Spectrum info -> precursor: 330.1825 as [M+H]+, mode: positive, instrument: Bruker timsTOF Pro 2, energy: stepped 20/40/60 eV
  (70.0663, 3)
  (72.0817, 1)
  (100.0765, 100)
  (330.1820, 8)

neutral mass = 329.1739
formula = C18H23N3O3
fragments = 100.0765 C5H10NO+
smiles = CC(C)(CN1CCOCC1)c1nc(-c2ccc3c(c2)CCO3)no1
name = 4-{2-[3-(2,3-dihydro-1-benzofuran-5-yl)-1,2,4-oxadiazol-5-yl]-2-methylpropyl}morpholine
